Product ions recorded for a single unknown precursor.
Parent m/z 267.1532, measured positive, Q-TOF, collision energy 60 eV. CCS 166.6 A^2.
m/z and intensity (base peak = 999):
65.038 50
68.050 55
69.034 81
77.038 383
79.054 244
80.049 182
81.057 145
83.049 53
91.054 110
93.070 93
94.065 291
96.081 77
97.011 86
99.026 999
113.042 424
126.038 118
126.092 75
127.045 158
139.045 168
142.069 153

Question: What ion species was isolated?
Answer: [M+H]+
Question: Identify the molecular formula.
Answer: C14H22N2OS
Question: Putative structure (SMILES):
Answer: CC(C)(C)c1csc(CN2CC(O)(C3CC3)C2)n1
